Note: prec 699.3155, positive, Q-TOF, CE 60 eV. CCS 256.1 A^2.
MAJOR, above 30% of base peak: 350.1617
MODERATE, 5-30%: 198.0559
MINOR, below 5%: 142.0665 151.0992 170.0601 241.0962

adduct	[2M+H]+
formula	C19H19N5O2
rdbe	13
groups	amide; benzene ring; pyridine
smiles	CCc1nnc2n1CCN(C(=O)c1ccnc(Oc3ccccc3)c1)C2
